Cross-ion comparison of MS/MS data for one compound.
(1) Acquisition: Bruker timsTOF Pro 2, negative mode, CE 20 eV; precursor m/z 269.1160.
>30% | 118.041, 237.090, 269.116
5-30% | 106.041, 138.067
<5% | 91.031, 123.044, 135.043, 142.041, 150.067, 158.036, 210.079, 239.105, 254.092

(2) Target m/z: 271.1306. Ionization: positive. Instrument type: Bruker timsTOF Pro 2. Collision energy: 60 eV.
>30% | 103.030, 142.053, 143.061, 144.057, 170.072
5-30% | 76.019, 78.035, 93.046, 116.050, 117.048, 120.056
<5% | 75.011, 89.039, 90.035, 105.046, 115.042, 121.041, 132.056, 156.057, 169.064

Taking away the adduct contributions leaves 270.1233 from 269.1160 as [M-H]-, 270.1233 from 271.1306 as [M+H]+.
Question: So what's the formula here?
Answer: C13H14N6O
Question: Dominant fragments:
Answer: from the [M-H]- precursor, 237.090 C12H9N6-; 150.067 C7H8N3O-; 138.067 C6H8N3O-; 118.041 C6H4N3-; 106.041 C5H4N3-
Question: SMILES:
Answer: COC1CC(c2ncn[nH]2)N(c2cc(C#N)ccn2)C1
